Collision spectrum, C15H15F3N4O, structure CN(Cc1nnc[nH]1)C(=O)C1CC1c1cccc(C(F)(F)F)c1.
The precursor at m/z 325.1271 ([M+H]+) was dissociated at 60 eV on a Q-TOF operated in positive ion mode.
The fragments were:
(144.058,100)
(195.043,89) [C11H6F3+]
(165.052,80)
(193.047,72) [C11H7F2O+]
(145.046,71)
(115.055,67)
(164.045,67)
(116.063,61)
(159.043,32) [C8H6F3+]
(70.041,25) [C2H4N3+]
(175.037,16)
(127.055,15)
CCS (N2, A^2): 179.6
